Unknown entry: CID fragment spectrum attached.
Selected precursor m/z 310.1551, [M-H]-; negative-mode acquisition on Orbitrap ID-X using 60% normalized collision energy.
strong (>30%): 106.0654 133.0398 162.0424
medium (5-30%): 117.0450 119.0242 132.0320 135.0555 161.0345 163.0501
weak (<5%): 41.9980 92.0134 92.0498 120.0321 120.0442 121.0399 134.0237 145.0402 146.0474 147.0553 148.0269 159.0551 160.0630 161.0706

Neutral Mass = 311.1634
Precursor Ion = C18H20N3O2-
Fragments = 163.0501 C8H7N2O2-, 162.0424 C8H6N2O2-, 161.0345 C8H5N2O2-, 135.0555 C7H7N2O-, 133.0398 C7H5N2O-, 132.0320 C7H4N2O-, 117.0450 C7H5N2-, 106.0654 C7H8N-
Formula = C18H21N3O2
Smiles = CN(CCCNc1cccc2c1NC(=O)CO2)c1ccccc1
